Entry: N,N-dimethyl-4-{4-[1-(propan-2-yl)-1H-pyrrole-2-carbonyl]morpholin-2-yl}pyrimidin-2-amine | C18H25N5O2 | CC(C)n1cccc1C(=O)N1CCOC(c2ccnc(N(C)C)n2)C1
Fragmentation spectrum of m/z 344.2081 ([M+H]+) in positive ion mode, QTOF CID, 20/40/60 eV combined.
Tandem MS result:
- LARGE (above 30% of base peak): 136.076 [C8H10NO+] 94.029 [C5H4NO+] 344.208 [C18H26N5O2+]
- MEDIUM (5-30%): 179.118 [C10H15N2O+] 166.098 [C8H12N3O+] 235.119 [C11H15N4O2+]
- SMALL (below 5%): 66.034 [C4H4N+] 124.087 [C6H10N3+]
